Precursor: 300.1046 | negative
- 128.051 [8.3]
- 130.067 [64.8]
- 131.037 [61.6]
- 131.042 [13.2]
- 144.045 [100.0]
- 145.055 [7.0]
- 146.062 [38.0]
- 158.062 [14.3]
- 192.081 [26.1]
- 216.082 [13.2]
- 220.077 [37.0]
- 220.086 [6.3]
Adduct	[M-H]-
Formula	C17H16FNO3
Precursor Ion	C17H15FNO3-
Groups	carboxylic acid; amide; benzene ring; aryl fluoride
Name	3-{[2-(2-fluorophenyl)propanamido]methyl}benzoic acid
Smiles	CC(C(=O)NCc1cccc(C(=O)O)c1)c1ccccc1F
Instrument	Bruker timsTOF Pro 2
Collision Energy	60 eV
Ccs	170.9
